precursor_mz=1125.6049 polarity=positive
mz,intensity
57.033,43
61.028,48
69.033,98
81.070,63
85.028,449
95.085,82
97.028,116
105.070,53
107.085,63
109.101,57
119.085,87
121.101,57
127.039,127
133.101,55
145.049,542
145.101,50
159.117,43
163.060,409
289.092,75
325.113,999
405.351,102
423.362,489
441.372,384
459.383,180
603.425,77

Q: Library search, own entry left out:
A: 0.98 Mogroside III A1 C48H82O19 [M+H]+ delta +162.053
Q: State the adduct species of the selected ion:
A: [M+H]+
Q: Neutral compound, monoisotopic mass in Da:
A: 1124.5979
Q: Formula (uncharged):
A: C54H92O24
Q: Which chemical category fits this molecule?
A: Lipids and lipid-like molecules > Steroids and steroid derivatives
Q: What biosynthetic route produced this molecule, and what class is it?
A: Terpenoids / Triterpenoids / Cucurbitane triterpenoids
Q: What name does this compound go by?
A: Siamenoside I
Q: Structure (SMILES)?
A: CC(CCC(OC1OC(COC2OC(CO)C(O)C(O)C2O)C(O)C(O)C1OC1OC(CO)C(O)C(O)C1O)C(C)(C)O)C1CCC2(C)C3CC=C4C(CCC(OC5OC(CO)C(O)C(O)C5O)C4(C)C)C3(C)C(O)CC12C
Q: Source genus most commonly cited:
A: Siraitia
Q: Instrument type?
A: Orbitrap ID-X, MSn scans merged into one pseudo-MS2
Q: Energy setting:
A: merged NCE 15/20/40/60
